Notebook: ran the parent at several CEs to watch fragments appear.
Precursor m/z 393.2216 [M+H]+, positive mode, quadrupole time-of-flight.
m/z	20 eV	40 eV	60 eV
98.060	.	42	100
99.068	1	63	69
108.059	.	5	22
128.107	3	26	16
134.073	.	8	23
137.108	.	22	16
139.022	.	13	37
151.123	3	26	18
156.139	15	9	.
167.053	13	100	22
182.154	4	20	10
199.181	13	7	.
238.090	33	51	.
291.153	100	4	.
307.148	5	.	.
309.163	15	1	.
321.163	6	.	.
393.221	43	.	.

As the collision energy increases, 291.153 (C16H23N2OS+) gives way to 98.060 (C5H8NO+) as the dominant ion.
Formula: C21H32N2O3S
Smiles: COc1ccc(SC(C)C(=O)N2CCN(C(=O)C(C)(C)C)CC2(C)C)cc1
